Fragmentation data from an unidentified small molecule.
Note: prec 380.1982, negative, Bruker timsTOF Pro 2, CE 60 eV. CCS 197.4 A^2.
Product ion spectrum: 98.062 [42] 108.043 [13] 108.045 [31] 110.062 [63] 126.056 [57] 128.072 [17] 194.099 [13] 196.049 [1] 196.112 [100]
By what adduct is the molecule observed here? [M-H]-. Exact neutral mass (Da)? 381.2052. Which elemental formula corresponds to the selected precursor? C22H26N3O3-. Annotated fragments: 196.112 C14H14N-, 126.056 C6H8NO2-, 110.062 C6H8NO-. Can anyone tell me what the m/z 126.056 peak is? C6H8NO2-. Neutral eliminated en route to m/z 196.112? C8H12N2O3. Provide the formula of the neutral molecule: C22H27N3O3. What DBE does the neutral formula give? 11. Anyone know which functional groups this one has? amide, benzene ring, pyridine. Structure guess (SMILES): Cc1ccc2nc3c(c(C(=O)NCC4(C(N)=O)CCOCC4)c2c1)CCCC3.
